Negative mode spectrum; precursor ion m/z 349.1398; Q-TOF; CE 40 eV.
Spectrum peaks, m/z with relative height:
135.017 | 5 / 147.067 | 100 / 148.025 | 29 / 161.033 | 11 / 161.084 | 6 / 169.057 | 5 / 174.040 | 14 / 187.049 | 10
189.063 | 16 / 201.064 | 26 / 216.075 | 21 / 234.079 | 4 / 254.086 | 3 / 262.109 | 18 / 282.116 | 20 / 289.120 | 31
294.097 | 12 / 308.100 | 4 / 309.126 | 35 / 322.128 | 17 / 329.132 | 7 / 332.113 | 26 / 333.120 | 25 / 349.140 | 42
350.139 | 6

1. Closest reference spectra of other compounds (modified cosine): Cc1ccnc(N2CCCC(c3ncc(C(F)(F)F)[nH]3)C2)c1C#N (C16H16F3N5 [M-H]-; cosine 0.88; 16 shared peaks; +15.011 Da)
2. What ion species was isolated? [M-H]-
3. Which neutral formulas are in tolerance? C14H26ClF3O4 (-0.3 ppm), C16H17F3N6 (+1.1 ppm), C20H24ClFO2 (+6.3 ppm), C15H24ClF5O (+10.0 ppm); 74 CHNOPSFCl formulas within 10 ppm
4. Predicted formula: C16H17F3N6
5. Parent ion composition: C16H16F3N6-
6. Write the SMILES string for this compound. N#Cc1c(N2CCCC(c3ncc(C(F)(F)F)[nH]3)C2)nnc(C)c1C
